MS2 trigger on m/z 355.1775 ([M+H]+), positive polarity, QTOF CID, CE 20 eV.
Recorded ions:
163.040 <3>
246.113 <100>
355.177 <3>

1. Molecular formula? C19H22N4O3
2. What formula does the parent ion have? C19H23N4O3+
3. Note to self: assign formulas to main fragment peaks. 246.113 C14H16NO3+, 163.040 C9H7O3+
4. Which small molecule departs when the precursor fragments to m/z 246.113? C5H7N3
5. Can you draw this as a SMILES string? O=C(c1cccc2c1OCCO2)N1CCCC1Cn1cc(C2CC2)nn1
